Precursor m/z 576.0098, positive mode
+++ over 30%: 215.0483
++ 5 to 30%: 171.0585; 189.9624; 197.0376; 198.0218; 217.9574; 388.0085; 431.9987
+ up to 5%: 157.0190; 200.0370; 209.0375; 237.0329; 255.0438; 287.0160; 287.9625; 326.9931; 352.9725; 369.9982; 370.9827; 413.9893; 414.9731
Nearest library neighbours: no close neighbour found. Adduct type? [M+H]+. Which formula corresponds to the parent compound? C17H17N7O8S4. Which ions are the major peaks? 431.9987 C14H14N3O7S3+, 370.9827 C13H11N2O5S3+, 217.9574 C6H4NO4S2+, 215.0483 C8H11N2O3S+, 197.0376 C8H9N2O2S+, 189.9624 C5H4NO3S2+, 157.0190 C6H7NO2S+. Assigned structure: COC1(NC(=O)C2SC(=C(C(N)=O)C(=O)O)S2)C(=O)N2C(C(=O)O)=C(CSc3nnnn3C)CSC21. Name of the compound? cefotetan. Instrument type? Orbitrap ID-X. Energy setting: NCE 15%.
